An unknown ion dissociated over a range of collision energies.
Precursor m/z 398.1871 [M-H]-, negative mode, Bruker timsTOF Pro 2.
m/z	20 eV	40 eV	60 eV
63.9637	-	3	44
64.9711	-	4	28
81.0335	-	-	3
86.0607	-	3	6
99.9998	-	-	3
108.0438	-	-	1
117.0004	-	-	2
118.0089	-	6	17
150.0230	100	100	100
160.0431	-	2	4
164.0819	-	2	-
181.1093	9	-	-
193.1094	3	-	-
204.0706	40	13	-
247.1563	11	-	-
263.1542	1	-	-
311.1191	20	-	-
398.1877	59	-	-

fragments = 311.1191 C13H19N4O3S-; 247.1563 C13H19N4O-; 204.0706 C8H14NO3S-; 150.0230 C4H8NO3S-; 64.9711 HO2S-; 63.9637 O2S-
formula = C17H29N5O4S
smiles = CC(C)Cn1cc(NC(=O)N2CCCC(S(=O)(=O)N3CCOCC3)C2)cn1
